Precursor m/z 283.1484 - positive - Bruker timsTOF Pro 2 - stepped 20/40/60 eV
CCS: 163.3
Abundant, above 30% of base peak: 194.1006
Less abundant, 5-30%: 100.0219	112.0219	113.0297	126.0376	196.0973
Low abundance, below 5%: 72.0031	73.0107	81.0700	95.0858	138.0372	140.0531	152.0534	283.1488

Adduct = [M+H]+
Neutral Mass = 282.1402
Fragments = 194.1006 C11H16NS+, 126.0376 C6H8NS+, 113.0297 C5H7NS+, 112.0219 C5H6NS+, 100.0219 C4H6NS+
Formula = C14H22N2O2S
Rdbe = 5
Smiles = COCC(=O)NC1(c2nc(C)cs2)CCCCCC1
Name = 2-methoxy-N-[1-(4-methyl-1,3-thiazol-2-yl)cycloheptyl]acetamide
